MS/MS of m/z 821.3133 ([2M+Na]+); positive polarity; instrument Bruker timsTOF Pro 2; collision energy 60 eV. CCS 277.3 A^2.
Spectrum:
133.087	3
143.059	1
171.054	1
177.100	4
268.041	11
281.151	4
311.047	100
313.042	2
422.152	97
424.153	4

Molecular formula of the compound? C21H25N3O3S. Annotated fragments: 268.041 C13H11NNaO2S+, 177.100 C8H14N2NaO+. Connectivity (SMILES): O=C(NCc1ccccc1NS(=O)(=O)c1ccccc1)N1CCCC12CCC2.
